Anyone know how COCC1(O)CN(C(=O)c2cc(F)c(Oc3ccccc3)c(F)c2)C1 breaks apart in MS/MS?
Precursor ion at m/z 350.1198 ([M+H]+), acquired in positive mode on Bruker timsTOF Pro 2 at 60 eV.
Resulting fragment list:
177.0517 : 1.00
157.0106 : 0.79
151.0365 : 0.79
77.0397 : 0.76
157.0457 : 0.48
205.0467 : 0.29
129.0151 : 0.15
233.0423 : 0.14
CCS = 265.9
